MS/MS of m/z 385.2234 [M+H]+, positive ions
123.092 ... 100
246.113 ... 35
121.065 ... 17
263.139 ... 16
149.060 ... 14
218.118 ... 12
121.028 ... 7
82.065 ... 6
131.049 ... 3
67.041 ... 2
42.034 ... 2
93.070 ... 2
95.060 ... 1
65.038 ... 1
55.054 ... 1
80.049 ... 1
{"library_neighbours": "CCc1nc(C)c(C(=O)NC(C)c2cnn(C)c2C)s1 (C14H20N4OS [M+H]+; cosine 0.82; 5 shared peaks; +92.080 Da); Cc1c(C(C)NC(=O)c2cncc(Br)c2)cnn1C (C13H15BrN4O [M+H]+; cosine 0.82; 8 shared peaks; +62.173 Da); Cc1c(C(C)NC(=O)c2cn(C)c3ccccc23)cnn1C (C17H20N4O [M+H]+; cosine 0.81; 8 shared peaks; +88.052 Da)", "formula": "C21H28N4O3", "precursor_ion": "C21H29N4O3+", "smiles": "CCOc1ccccc1C(=O)N1CCCC1C(=O)NC(C)c1cn(C)nc1C", "instrument": "Orbitrap ID-X", "collision_energy": "NCE 15/20/60 merged"}
